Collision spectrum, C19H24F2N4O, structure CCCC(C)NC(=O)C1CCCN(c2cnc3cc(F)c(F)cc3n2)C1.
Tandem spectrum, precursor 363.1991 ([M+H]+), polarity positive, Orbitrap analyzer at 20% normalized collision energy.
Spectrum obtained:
363.1988 999
276.0946 268
275.1106 76
248.0996 44
